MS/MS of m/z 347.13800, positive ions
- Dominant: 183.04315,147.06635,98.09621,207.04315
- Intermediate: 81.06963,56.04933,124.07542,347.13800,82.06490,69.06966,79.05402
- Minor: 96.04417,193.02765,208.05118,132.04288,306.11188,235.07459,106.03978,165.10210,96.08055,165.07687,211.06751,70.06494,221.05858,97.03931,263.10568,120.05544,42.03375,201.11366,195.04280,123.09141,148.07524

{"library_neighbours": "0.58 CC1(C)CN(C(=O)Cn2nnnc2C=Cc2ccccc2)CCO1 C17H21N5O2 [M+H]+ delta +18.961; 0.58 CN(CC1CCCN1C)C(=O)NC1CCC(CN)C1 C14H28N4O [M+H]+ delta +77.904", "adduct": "[M+H]+", "formula": "C16H19ClN6O", "fragments": "207.04315 C9H8ClN4+, 183.04315 C7H8ClN4+, 147.06635 C7H7N4+, 124.07542 C7H10NO+, 98.09621 C6H12N+, 82.06490 C5H8N+, 81.06963 C6H9+, 56.04933 C3H6N+", "rdbe": "10", "smiles": "CC1CCN(C(=O)CC#N)CC1N(C)c1nc(Cl)nc2[nH]ccc12", "instrument": "Orbitrap ID-X", "collision_energy": "NCE 60%"}
